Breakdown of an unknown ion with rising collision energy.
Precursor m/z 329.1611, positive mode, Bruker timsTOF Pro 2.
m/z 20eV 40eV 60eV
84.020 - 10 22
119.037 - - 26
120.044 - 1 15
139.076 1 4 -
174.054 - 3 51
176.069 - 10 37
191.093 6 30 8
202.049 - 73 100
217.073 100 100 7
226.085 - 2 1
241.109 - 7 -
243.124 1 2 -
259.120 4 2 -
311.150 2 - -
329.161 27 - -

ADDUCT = [M+H]+
FRAGMENTS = 217.073 C10H9N4O2+, 191.093 C9H11N4O+, 120.044 C7H6NO+, 119.037 C5H3N4+
FORMULA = C17H20N4O3
SMILES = C=C(C)C1OCCC1C(=O)Nc1nnc(-c2ccccc2OC)[nH]1
